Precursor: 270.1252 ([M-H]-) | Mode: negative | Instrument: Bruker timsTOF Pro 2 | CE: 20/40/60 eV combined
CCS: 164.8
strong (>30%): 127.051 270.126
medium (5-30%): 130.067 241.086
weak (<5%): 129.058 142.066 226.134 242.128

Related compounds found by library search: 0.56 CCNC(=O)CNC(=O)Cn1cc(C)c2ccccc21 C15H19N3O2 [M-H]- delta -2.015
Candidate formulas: C15H17N3O2 (+1.5 ppm), C10H20F3N3S (-1.9 ppm), C13H22NO3P (-4.6 ppm), C10H17F4N3O (+6.3 ppm); 19 CHNOPSFCl formulas within 10 ppm
Formula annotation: C15H17N3O2
RDBE: 9
Structure, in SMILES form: CCC1NC(=O)N(CCc2cc3ccccc3[nH]2)C1=O
